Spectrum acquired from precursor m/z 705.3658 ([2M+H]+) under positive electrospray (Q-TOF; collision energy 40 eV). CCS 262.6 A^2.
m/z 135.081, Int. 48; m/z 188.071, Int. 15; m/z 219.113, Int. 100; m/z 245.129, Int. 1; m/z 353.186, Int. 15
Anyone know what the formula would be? C21H24N2O3
Formula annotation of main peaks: 353.186 C21H25N2O3+, 219.113 C12H15N2O2+, 188.071 C11H10NO2+, 135.081 C9H11O+
Proposed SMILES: COc1ccccc1C(C)N(C)C(=O)c1cccc(N2CCCC2=O)c1
What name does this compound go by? N-[1-(2-methoxyphenyl)ethyl]-N-methyl-3-(2-oxopyrrolidin-1-yl)benzamide
